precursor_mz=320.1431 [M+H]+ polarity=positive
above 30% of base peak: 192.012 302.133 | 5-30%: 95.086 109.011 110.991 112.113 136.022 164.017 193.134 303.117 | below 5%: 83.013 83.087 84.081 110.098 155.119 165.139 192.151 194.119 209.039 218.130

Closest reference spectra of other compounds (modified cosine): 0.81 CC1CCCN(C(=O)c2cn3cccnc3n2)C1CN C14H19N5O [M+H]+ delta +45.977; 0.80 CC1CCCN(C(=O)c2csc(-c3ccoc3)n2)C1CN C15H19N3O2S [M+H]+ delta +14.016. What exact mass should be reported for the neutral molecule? 319.1354. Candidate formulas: C11H24F2NO5P (-0.6 ppm), C16H21N3O2S (+1.2 ppm), C14H20F3N3S (+8.8 ppm); 40 CHNOPSFCl formulas within 10 ppm. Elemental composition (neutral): C16H21N3O2S. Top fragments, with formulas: 303.117 C16H19N2O2S+; 302.133 C16H20N3OS+; 193.134 C11H17N2O+; 192.012 C9H6NO2S+; 112.113 C7H14N+. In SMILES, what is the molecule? CC1CCCN(C(=O)Cc2coc(-c3cccs3)n2)C1CN. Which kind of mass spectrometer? Bruker timsTOF Pro 2. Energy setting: 40 eV. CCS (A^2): 175.2.
